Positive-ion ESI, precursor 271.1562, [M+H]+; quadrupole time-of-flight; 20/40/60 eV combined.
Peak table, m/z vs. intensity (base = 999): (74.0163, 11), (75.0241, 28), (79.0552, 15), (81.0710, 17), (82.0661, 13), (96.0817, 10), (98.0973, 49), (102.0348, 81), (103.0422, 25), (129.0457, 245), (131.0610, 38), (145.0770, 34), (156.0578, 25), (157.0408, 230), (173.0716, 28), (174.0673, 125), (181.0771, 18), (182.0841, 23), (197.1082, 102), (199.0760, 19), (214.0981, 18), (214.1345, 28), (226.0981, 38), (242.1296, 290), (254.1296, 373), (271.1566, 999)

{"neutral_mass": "270.1481", "candidate_formulas": "C13H23N2O2P (-2.9 ppm), C15H18N4O (+3.2 ppm), C10H18F4N4 (+8.0 ppm), C14H22O5 (+8.1 ppm), C12H22N4OS (-9.3 ppm); 16 CHNOPSFCl formulas within 10 ppm", "formula": "C15H18N4O", "fragments": "254.1296 C15H16N3O+, 242.1296 C14H16N3O+, 174.0673 C9H8N3O+, 157.0408 C9H5N2O+, 129.0457 C8H5N2+", "smiles": "CC1(C)NCCC1NC(=O)c1ccnc2ccncc12"}
